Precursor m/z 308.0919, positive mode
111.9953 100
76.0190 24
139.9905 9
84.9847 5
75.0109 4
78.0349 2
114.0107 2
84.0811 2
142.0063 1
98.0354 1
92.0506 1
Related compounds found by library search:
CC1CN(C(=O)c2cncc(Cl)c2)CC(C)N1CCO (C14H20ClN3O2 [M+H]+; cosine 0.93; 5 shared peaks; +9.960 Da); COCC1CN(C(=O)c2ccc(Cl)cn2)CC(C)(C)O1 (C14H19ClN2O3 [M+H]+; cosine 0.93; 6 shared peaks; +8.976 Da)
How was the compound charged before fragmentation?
[M+H]+
Formula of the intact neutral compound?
C13H14ClN5O2
Peak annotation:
139.9905 C6H3ClNO+; 111.9953 C5H3ClN+; 76.0190 C5H2N+
From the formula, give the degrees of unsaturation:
9
Deduced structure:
O=C(c1cncc(Cl)c1)N1CCCCC1c1nc(=O)[nH][nH]1
Putative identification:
5-[1-(5-chloropyridine-3-carbonyl)piperidin-2-yl]-2,3-dihydro-1H-1,2,4-triazol-3-one
MS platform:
Bruker timsTOF Pro 2
Collision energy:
60 eV
Collision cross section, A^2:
176.7
